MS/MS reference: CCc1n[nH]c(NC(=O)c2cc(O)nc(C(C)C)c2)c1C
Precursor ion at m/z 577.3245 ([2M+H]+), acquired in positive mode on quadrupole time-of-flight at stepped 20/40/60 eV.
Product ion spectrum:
289.167 100 C15H21N4O2+
271.155 29 C15H19N4O+
230.117 2
CCS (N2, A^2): 260.5
